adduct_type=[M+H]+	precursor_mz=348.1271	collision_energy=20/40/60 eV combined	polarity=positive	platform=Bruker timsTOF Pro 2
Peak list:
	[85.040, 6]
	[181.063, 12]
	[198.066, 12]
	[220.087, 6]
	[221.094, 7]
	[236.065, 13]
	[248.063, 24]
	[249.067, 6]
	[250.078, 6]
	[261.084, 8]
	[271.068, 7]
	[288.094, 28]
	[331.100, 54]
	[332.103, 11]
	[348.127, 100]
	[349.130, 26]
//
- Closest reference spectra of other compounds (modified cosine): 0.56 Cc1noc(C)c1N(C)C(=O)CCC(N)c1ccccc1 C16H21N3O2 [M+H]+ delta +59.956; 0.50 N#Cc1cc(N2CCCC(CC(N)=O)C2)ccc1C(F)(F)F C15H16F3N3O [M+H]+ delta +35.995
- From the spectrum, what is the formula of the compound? C16H15F2N5O2
- Predicted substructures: nitrile, urea, benzene ring, pyridine, pyrrolidine
- What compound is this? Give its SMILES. N#Cc1cnc2ccc(OC(F)F)cc2c1N1CCC(NC(N)=O)C1
